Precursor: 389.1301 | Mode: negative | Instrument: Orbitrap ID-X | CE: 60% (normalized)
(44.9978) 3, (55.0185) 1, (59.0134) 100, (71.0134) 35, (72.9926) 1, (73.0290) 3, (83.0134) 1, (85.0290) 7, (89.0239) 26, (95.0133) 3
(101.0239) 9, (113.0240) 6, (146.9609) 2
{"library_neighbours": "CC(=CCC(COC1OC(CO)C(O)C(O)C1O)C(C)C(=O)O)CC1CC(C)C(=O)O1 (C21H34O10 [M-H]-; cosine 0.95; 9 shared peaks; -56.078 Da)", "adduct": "[M+HCOO]-", "neutral_mass": "344.1319", "formula": "C12H24O11", "fragments": "89.0239 C3H5O3-; 71.0134 C3H3O2-; 59.0134 C2H3O2-", "class": "Lipids and lipid-like molecules > Fatty Acyls > Fatty acyl glycosides", "groups": "alcohol, glycoside", "smiles": "OCC1OC(OC(C(O)CO)C(O)C(O)CO)C(O)C(O)C1O", "reported_from": "Helianthus annuus"}
